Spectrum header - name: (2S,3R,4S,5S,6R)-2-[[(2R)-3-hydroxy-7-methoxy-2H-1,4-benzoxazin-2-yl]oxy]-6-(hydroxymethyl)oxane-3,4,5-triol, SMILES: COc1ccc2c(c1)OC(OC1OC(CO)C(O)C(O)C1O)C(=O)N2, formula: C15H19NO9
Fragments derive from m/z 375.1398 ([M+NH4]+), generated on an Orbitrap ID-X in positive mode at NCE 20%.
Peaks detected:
above 30% of base peak:
178.0501 [C9H8NO3+]	196.0607 [C9H10NO4+]
